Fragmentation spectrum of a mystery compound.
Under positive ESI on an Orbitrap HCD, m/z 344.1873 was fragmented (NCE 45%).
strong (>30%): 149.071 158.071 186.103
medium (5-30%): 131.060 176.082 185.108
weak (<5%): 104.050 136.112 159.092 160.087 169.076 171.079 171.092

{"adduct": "[M+H]+", "formula": "C21H21N5", "smiles": "Cc1cc(C)c(C#N)c(N2CC(n3c(C4CC4)nc4ccccc43)C2)n1"}
